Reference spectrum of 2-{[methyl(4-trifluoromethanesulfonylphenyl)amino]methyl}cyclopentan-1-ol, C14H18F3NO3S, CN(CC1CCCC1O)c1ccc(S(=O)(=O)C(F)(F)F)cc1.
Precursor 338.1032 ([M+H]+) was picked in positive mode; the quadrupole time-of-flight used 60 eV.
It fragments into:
- Dominant (> 30 %): 119.0731
- Intermediate (5–30 %): 187.1362,154.0322,152.0309,144.0809,140.0309,118.0653,81.0699,79.0544
- Minor (≤ 5 %): 104.0498,91.0548,77.0387
